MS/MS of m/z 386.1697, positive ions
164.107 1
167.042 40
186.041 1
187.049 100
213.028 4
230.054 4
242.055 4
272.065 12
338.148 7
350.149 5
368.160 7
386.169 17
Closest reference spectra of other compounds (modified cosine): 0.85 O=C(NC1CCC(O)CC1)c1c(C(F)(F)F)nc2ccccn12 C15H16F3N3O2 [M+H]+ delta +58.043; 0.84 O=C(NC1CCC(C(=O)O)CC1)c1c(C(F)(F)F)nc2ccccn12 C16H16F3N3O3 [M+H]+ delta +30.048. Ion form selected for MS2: [M+H]+. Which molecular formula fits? C18H22F3N3O3. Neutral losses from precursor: H2O (water) to 368.160; H4O2 (two waters) to 350.149. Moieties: amide; alcohol; pyridine; imidazole; trifluoromethyl. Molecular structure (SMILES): C1CCCC(C(O)C(CO)NC(=O)c2c(C(F)(F)F)nc3ccccn23)C1. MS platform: Bruker timsTOF Pro 2. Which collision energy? 40 eV. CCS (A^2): 188.0.
